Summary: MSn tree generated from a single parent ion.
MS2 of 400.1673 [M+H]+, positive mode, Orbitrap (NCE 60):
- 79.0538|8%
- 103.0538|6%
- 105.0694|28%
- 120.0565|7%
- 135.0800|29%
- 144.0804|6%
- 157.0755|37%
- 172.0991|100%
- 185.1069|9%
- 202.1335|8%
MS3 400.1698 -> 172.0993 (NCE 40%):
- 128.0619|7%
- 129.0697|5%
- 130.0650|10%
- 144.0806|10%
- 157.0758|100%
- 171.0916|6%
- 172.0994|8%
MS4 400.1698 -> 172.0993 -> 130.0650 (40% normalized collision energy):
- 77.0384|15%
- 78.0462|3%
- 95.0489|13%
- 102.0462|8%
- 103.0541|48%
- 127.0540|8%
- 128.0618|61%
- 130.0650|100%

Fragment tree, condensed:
C21H26N3O3S+ -(C10H14NO3S)-> C11H12N2+ -(C2H4N)-> C9H8N+
1. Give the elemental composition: C21H25N3O3S
2. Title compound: 2-(4-methoxyphenyl)-N-{2-[4-(1-methyl-1H-pyrazol-5-yl)phenyl]ethyl}ethane-1-sulfonamide
3. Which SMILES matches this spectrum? C(CNS(=O)(=O)CCc1ccc(OC)cc1)c1ccc(-c2ccnn2C)cc1
